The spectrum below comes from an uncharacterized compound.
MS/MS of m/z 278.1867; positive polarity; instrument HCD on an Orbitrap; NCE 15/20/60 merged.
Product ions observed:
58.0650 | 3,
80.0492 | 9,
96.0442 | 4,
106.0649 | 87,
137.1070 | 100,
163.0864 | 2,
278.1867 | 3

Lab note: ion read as [M+H]+, so M = 278.1867 - 1.0073 = 277.1794 Da.
My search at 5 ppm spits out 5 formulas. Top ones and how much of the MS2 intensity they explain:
C8H23N9S -1.0 ppm, 54%
C15H23N3O2 +1.4 ppm, 100%
C10H24ClN7 +4.5 ppm, 3%
Flag: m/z 96.0442 has no C8H23N9S-derived formula; C15H23N3O2 gives C5H6NO+.
Taking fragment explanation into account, C15H23N3O2 ranks highest (+1.4 ppm; RDBE 6).
Which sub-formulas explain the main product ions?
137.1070 C8H13N2+, loss of C7H11NO2
106.0649 C7H8N+, loss of C8H16N2O2
96.0442 C5H6NO+, loss of C10H18N2O
80.0492 C5H6N+, loss of C10H18N2O2
Bond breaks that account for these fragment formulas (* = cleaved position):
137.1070 *N(C)C(C)c1ccccn1
106.0649 *C(C)c1ccccn1
80.0492 *c1ccccn1
Verdict: CC(c1ccccn1)N(C)C(=O)NCC1CCOCC1 (formula C15H23N3O2).
